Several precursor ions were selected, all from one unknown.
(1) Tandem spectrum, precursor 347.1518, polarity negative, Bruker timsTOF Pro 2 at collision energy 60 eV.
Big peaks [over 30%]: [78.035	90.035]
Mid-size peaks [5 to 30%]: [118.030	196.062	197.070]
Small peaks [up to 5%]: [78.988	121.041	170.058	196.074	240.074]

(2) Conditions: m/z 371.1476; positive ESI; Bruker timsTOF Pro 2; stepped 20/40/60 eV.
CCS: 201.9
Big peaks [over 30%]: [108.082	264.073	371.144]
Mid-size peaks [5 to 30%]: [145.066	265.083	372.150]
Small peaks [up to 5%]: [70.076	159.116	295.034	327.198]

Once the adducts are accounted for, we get 348.1591 from 347.1518 as [M-H]-; 348.1584 from 371.1476 as [M+Na]+.
formula: C20H20N4O2
fragments: from the [M+Na]+ precursor, 265.083 C13H12N3NaO2+; 264.073 C13H11N3NaO2+; 108.082 C7H10N+
smiles: Cc1ccc(CNC(=O)c2cccc(NC(=O)c3cccnc3)c2)n1C
